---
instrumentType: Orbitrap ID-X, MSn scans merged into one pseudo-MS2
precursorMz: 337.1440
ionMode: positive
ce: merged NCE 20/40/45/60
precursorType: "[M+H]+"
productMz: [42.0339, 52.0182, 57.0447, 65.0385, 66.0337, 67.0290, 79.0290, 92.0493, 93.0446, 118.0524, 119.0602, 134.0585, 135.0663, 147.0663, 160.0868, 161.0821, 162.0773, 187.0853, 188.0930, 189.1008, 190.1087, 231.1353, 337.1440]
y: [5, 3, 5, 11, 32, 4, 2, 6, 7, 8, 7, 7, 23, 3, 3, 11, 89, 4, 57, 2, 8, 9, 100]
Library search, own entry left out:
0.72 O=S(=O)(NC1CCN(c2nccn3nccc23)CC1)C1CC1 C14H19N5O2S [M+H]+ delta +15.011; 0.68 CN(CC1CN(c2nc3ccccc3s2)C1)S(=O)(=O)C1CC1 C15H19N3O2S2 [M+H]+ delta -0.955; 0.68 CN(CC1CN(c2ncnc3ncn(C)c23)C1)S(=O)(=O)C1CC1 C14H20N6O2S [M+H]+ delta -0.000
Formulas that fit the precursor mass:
C14H20N6O2S (-0.4 ppm), C13H22ClFN4O3 (+0.8 ppm), C9H15F3N10O (-4.5 ppm); 29 CHNOPSFCl formulas within 5 ppm
Which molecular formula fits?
C14H20N6O2S
Fragment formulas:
188.0930 C9H10N5+; 162.0773 C7H8N5+; 66.0337 C4H4N+
Top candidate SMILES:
Cc1nnc2ccc(N3CC(CN(C)S(=O)(=O)C4CC4)C3)nn12
